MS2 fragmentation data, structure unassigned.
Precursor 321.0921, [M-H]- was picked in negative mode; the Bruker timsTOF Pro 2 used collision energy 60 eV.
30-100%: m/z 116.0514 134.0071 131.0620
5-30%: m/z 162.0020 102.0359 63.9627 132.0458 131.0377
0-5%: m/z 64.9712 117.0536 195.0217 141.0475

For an [M-H]- ion, the uncharged species has mass 321.0921 + 1.0073 = 322.0994 Da.
Mass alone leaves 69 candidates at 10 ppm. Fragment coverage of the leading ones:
C15H18N2O4S +2.0 ppm, 98%
C10H13F3N6O3 -2.3 ppm, 95%
C9H19N6O3PS +5.2 ppm, 100%
C12H16F2N2O6 +5.4 ppm, 95%
Fragment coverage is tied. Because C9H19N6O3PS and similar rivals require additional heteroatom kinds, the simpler C15H18N2O4S is chosen (+2.0 ppm; RDBE 8).
How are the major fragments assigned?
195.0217 C8H7N2O2S-, loss of C7H10O2
162.0020 C8H4NOS-, loss of C7H13NO3
134.0071 C7H4NS-, loss of C8H13NO4
116.0514 C8H6N-, loss of C7H11NO4S
102.0359 C7H4N-, loss of C8H13NO4S
64.9712 HO2S-, loss of C15H16N2O2
63.9627 O2S-, loss of C15H17N2O2
The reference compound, Cc1ccc(C#N)cc1S(=O)(=O)N1CCCC1CCC(=O)O, has the formula C15H18N2O4S.
A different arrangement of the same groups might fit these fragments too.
